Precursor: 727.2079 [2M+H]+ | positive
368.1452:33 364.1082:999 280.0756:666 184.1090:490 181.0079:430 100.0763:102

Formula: C15H17N5O4S
Precursor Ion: C30H35N10O8S2+
Smiles: c12ncccc1c(S(=O)(=O)N1CC(OC)CC1c1nc(C)no1)c[nH]2
Instrument: Bruker timsTOF Pro 2
Collision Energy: 40 eV
Ccs: 259.2
